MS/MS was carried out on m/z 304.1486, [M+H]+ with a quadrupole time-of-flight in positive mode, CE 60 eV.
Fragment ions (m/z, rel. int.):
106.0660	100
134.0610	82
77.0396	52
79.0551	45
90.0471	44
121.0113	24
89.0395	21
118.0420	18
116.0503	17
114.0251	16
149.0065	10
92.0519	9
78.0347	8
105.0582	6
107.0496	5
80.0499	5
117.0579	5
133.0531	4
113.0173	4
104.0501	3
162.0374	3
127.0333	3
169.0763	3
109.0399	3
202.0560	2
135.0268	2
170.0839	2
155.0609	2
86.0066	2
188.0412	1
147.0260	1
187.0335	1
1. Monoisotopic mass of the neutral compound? 303.1405
2. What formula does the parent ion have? C16H22N3OS+
3. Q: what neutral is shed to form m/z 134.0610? C8H14N2S
4. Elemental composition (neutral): C16H21N3OS
5. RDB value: 8
6. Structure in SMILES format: Cn1ccnc1SCc1cccc(C(=O)NC(C)(C)C)c1
